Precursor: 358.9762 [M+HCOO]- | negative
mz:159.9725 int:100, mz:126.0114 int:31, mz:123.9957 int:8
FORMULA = C13H9Cl3N2O
SMILES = O=C(Nc1ccc(Cl)cc1)Nc1ccc(Cl)c(Cl)c1
NAME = Triclocarban
INSTRUMENT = Orbitrap ID-X
COLLISION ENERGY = 60% (normalized)
